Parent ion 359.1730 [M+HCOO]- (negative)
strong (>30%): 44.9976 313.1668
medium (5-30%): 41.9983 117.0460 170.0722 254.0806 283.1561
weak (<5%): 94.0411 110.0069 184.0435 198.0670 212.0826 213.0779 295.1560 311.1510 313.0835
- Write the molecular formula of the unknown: C17H22N4O2
- Product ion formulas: 313.1668 C17H21N4O2-; 283.1561 C16H19N4O-; 170.0722 C10H8N3-; 117.0460 C7H5N2-; 41.9983 CNO-
- Hallmark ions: 41.9983 = cyanate
- SMILES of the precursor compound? CCC(C)C(CO)NC(=O)c1cccc(Nc2ncccn2)c1
- Which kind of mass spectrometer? Orbitrap ID-X, MSn scans merged into one pseudo-MS2
- CE: stepped or merged NCE 15/20/40/60
